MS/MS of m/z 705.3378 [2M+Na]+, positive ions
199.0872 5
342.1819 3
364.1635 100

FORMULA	C19H23N3O3
FRAGMENTS	364.1635 C19H23N3NaO3+, 199.0872 C12H11N2O+
RDBE	10
SMILES	COC(=O)C1(C)CCN(C(=O)c2cc(C)n(-c3ccc(C)cc3)n2)C1
INSTRUMENT	Bruker timsTOF Pro 2
COLLISION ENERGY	60 eV
CCS	270.2
